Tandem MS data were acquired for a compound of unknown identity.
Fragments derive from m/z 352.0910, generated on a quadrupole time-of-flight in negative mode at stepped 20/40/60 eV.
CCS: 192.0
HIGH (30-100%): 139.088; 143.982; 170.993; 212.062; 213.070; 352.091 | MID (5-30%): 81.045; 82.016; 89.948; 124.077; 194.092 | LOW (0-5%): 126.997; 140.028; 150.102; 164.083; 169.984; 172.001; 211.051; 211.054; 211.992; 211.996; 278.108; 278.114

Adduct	[M-H]-
Neutral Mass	353.0980
Precursor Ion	C14H18N5O2S2-
Fragments	213.070 C9H13N2O2S-, 143.982 C4H4N2S2-, 139.088 C7H11N2O-
Formula	C14H19N5O2S2
Rdbe	8
Groups	amide; aniline nitrogen; thioether
Smiles	CC(C)(C)c1cc(NC(=O)CSc2nnc(NC3CC3)s2)on1
Name	N-(3-tert-butyl-1,2-oxazol-5-yl)-2-{[5-(cyclopropylamino)-1,3,4-thiadiazol-2-yl]sulfanyl}acetamide
